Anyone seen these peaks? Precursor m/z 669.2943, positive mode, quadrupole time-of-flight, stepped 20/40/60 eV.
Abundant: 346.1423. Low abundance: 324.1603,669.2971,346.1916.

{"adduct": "[2M+Na]+", "neutral_mass": "323.1521", "formula": "C20H21NO3", "fragments": "346.1423 C20H21NNaO3+"}
